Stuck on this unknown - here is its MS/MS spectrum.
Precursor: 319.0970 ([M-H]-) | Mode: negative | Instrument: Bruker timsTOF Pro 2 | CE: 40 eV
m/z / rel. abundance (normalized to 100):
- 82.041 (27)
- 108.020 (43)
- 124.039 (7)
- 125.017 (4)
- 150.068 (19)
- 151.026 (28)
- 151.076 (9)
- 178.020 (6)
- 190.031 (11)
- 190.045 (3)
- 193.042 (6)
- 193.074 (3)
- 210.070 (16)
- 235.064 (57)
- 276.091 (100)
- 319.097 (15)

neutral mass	320.1040
precursor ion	C15H16ClN4O2-
fragments	276.091 C14H15ClN3O-; 210.070 C11H13ClNO-; 193.042 C11H10ClO-; 151.026 C5H3N4O2-; 150.068 C7H8N3O-; 125.017 C7H6Cl-; 108.020 C4H2N3O-; 82.041 C3H4N3-
neutral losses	CHNO (isocyanic acid) to 276.091
formula	C15H17ClN4O2
rdbe	9
groups	amide; benzene ring; pyrazole; aryl chloride
name	5-[3-(4-chlorophenyl)-2,2-dimethylpropanamido]-1H-pyrazole-3-carboxamide
smiles	CC(C)(Cc1ccc(Cl)cc1)C(=O)Nc1cc(C(N)=O)n[nH]1
